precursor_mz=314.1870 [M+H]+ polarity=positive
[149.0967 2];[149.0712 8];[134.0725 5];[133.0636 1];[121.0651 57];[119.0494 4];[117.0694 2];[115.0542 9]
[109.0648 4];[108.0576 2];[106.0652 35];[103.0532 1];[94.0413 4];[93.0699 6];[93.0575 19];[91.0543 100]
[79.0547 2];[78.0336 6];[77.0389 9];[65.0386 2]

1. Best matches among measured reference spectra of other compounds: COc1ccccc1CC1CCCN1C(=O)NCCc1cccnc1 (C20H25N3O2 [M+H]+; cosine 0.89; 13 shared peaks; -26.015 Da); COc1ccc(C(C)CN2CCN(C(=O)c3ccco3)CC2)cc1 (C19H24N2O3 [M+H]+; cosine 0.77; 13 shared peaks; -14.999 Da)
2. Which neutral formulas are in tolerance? C11H23N9S (0.0 ppm), C10H25ClFN7O (+1.3 ppm), C18H23N3O2 (+2.2 ppm), C8H21F2N9O2 (+3.5 ppm); 25 CHNOPSFCl formulas within 10 ppm
3. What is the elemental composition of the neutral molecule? C18H23N3O2
4. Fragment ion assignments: 115.0542 C9H7+, 106.0652 C7H8N+, 93.0575 C6H7N+, 91.0543 C7H7+, 77.0389 C6H5+
5. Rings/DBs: 9
6. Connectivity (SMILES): COc1ccccc1C(C)(C)NC(=O)NCCc1cccnc1
7. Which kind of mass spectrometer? Bruker timsTOF Pro 2
8. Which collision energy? 60 eV
9. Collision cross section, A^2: 165.9
